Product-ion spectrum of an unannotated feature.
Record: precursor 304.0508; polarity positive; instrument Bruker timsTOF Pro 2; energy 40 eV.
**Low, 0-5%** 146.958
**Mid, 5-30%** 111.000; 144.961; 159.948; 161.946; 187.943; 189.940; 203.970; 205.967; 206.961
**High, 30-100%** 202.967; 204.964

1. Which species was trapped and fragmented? [M+H]+
2. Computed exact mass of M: 303.0429
3. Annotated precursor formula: C13H16Cl2NO3+
4. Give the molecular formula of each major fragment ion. 202.967 C8H5Cl2O2+, 187.943 C7H2Cl2O2+, 159.948 C6H2Cl2O+, 144.961 C6H3Cl2+, 111.000 C6H4Cl+
5. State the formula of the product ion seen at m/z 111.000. C6H4Cl+
6. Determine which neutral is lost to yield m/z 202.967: C5H11NO
7. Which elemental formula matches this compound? C13H15Cl2NO3
8. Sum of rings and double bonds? 6
9. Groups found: amide; alcohol; methoxy; benzene ring; aryl chloride
10. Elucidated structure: COc1cc(Cl)c(Cl)cc1C(=O)NC1CCCC1O
